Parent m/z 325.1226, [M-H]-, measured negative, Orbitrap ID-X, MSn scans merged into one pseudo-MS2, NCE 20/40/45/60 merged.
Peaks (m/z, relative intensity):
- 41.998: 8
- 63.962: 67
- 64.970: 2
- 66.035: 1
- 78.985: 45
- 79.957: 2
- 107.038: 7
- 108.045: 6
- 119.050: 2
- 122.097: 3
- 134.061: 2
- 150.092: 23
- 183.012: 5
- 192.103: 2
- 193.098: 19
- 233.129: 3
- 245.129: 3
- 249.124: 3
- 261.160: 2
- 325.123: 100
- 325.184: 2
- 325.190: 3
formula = C15H22N2O4S
smiles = CC(C)Cc1cc(C(=O)NC2(C)CCS(=O)(=O)C2)cc(=O)[nH]1
